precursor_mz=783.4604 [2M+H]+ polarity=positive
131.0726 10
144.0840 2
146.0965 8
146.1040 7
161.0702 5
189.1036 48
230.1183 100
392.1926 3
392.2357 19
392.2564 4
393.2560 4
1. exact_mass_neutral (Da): 391.2260
2. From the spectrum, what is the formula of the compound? C24H29N3O2
3. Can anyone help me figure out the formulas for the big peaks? 230.1183 C14H16NO2+; 189.1036 C11H13N2O+; 161.0702 C9H9N2O+; 146.0965 C10H12N+; 131.0726 C9H9N+
4. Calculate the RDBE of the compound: 12
5. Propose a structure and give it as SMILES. Cc1c(C(=O)N2CCC(c3ccncc3)CC2)c2cc(OC)ccc2n1CCC
6. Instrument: Bruker timsTOF Pro 2
7. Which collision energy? 60 eV
8. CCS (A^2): 285.7
